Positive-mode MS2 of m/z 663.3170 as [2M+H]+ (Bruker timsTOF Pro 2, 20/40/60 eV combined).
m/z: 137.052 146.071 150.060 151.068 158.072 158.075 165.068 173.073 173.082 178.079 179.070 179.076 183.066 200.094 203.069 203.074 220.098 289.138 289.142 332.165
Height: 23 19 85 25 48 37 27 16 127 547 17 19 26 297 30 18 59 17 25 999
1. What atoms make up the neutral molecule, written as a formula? C15H18FN7O
2. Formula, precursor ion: C30H37F2N14O2+
3. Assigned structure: Cc1nnnn1-c1cc(NCc2noc(CC(C)C)n2)ccc1F
